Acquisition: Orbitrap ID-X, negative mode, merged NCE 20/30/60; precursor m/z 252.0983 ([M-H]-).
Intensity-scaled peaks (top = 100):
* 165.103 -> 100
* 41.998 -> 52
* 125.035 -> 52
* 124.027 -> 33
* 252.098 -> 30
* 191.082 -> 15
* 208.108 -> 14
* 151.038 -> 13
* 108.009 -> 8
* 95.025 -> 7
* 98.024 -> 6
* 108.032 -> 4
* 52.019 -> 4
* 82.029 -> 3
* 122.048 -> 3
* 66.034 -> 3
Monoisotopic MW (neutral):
253.1063
What's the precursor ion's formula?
C11H14N3O4-
Dominant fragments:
208.108 C10H14N3O2-, 191.082 C10H11N2O2-, 125.035 C5H5N2O2-, 124.027 C5H4N2O2-, 41.998 CNO-
Identify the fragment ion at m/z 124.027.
C5H4N2O2-
What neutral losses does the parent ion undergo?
CO2 (carbon dioxide) to 208.108
Which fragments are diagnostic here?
41.998 = cyanate
Formula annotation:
C11H15N3O4
Ring/double-bond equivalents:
6
Groups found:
carboxylic acid, amide
Please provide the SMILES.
O=C(O)C(CC(C)C)NC(=O)c1ccc(=O)[nH]n1
